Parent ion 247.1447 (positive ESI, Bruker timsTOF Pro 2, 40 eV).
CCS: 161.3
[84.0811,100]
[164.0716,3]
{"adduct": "[M+H]+", "neutral_mass": "246.1368", "formula": "C14H18N2O2", "fragments": "84.0811 C5H10N+", "groups": "amide, secondary amine, benzene ring, piperidine", "smiles": "O=C(Nc1ccc2c(c1)CCO2)C1CCCCN1"}
